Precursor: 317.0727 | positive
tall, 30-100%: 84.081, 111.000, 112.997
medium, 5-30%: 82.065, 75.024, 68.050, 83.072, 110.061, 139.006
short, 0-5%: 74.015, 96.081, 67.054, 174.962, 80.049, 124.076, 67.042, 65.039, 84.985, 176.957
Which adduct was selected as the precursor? [M+H]+. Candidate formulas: C10H18ClFN2O4S (-1.8 ppm), C13H17ClN2O3S (+1.8 ppm), C15H15ClF2O3 (-7.5 ppm); 77 CHNOPSFCl formulas within 10 ppm. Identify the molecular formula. C13H17ClN2O3S. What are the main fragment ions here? 111.000 C6H4Cl+, 84.081 C5H10N+, 82.065 C5H8N+. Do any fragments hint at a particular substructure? 84.081 = tetrahydropyridinium (piperidine type). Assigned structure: NC1CCCN(C(=O)CS(=O)(=O)c2ccc(Cl)cc2)C1. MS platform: Bruker timsTOF Pro 2. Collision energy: 60 eV. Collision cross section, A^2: 170.0.
